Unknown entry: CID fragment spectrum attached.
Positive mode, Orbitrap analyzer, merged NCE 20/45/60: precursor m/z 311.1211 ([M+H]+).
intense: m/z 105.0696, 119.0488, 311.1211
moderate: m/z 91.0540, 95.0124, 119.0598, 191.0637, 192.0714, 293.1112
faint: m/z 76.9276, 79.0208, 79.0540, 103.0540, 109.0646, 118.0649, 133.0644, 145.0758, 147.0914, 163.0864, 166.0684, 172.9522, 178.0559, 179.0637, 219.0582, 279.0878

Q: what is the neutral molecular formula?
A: C18H18N2OS
Q: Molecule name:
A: 4,5,6-trimethyl-2-{[2-(4-methylphenyl)-2-oxoethyl]sulfanyl}nicotinonitrile
Q: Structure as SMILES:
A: Cc1ccc(C(=O)CSc2nc(C)c(C)c(C)c2C#N)cc1
